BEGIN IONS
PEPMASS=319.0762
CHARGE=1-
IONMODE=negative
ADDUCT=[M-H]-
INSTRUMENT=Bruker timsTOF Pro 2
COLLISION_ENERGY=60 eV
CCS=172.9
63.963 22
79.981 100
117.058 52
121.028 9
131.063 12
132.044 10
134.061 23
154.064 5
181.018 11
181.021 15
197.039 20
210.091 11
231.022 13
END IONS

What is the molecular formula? C15H16N2O4S
Identify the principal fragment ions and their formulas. 231.022 C11H7N2O2S-; 210.091 C14H12NO-; 197.039 C8H9N2O2S-; 181.021 C8H7NO2S-; 134.061 C8H8NO-; 132.044 C8H6NO-; 79.981 H2NO2S-; 63.963 O2S-
To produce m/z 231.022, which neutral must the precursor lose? C4H8O2
Can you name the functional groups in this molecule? amide, sulfonamide, benzene ring, furan
Q: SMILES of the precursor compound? CCc1ccc(C(=O)N2CCc3ccc(S(N)(=O)=O)cc32)o1
